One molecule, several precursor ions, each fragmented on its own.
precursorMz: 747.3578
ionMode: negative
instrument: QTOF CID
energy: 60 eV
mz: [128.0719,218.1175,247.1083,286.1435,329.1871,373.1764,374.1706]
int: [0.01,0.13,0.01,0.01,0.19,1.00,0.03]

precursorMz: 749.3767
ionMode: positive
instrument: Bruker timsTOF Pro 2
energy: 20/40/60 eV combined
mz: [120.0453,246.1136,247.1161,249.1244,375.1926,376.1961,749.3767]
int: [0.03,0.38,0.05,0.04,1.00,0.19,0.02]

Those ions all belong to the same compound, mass 374.1825 from 747.3578 as [2M-H]-; 374.1847 from 749.3767 as [2M+H]+.
Formula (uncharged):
C20H26N2O5
Fragmentation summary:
from the [2M+H]+ precursor, 375.1926 C20H27N2O5+, 249.1244 C13H17N2O3+, 246.1136 C14H16NO3+, 120.0453 C7H6NO+
Annotation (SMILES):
c1(C(=O)N2CCC(C(=O)O)CC2)ccc(NC(=O)C2CCOC(C)C2)cc1
